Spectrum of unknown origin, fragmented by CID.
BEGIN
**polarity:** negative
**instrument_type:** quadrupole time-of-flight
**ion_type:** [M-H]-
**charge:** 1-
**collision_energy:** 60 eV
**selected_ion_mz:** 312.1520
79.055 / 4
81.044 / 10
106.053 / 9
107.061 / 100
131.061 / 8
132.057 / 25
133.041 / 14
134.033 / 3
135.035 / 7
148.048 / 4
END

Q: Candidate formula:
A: C18H20FN3O
Q: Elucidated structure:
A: O=C(NCC1(Cc2ccc(F)cc2)CC1)c1c[nH]nc1C1CC1
